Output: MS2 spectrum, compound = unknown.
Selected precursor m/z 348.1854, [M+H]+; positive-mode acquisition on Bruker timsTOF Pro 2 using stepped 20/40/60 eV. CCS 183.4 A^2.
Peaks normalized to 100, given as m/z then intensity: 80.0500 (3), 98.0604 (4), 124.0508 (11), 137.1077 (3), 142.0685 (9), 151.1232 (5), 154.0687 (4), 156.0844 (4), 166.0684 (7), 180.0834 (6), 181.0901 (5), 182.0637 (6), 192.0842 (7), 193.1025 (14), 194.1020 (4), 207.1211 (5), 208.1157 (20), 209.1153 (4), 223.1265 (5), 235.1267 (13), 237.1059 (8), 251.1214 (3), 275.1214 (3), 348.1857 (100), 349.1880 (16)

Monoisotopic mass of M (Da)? 347.1780. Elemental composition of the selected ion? C17H26N5OS+. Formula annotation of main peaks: 235.1267 C13H19N2S+, 208.1157 C12H18NS+, 124.0508 C5H6N3O+. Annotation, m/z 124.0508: C5H6N3O+. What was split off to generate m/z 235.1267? C4H7N3O. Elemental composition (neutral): C17H25N5OS. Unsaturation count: 8. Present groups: amide; piperidine; thiazole. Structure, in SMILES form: O=C(c1cn(CC)nn1)N1CCCCC1c1nc(C(C)(C)C)cs1.
